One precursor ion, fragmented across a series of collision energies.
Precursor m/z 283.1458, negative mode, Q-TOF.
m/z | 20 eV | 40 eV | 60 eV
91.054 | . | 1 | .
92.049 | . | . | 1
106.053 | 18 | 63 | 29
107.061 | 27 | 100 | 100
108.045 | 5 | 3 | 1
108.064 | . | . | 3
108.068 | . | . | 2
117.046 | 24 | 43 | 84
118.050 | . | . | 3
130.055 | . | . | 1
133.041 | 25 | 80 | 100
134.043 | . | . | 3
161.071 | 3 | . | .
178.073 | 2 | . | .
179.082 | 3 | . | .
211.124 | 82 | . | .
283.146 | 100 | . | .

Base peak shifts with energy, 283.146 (C17H19N2O2-) first, then 133.041 (C7H5N2O-) at the top of the ramp.
1. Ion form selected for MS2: [M-H]-
2. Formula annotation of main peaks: 211.124 C14H15N2-, 133.041 C7H5N2O-, 117.046 C7H5N2-, 107.061 C6H7N2-, 106.053 C6H6N2-
3. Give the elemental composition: C17H20N2O2
4. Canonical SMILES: Cc1ccccc1CNc1ccccc1NC(=O)C(C)O
